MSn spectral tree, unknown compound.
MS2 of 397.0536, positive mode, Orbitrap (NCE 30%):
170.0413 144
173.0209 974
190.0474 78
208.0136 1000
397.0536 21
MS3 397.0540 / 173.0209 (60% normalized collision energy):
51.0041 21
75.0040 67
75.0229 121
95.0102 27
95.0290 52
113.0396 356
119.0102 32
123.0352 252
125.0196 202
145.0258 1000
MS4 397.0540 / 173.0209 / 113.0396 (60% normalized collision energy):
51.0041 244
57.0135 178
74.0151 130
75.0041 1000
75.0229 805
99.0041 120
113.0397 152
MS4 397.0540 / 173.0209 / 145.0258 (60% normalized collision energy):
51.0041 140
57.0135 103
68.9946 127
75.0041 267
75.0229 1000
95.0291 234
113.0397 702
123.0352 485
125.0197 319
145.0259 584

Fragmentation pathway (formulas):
C16H12ClF6N2O+, minus C8H8ClF3N2 gives C8H4F3O+, minus CO gives C7H4F3+
adduct: [M+H]+
formula: C16H11ClF6N2O
class: Trifluoromethylbenzenes
name: Fluopyram
smiles: c1(C(=O)NCCc2ncc(C(F)(F)F)cc2Cl)ccccc1C(F)(F)F
